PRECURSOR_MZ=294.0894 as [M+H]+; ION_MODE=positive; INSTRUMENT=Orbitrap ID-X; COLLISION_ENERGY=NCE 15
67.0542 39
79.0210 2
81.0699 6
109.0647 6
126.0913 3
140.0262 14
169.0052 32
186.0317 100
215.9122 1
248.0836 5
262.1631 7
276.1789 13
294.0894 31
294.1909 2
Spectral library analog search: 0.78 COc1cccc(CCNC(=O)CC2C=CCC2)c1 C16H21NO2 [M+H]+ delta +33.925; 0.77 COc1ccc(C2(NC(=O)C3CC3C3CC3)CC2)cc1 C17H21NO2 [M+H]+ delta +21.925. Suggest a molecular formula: C15H16ClNO3. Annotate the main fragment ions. 248.0836 C14H15ClNO+; 186.0317 C8H9ClNO2+; 169.0052 C8H6ClO2+; 140.0262 C7H7ClN+; 109.0647 C7H9O+; 81.0699 C6H9+; 67.0542 C5H7+. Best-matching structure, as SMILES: O=C(CC1C=CCC1)NC(C(=O)O)c1ccc(Cl)cc1.
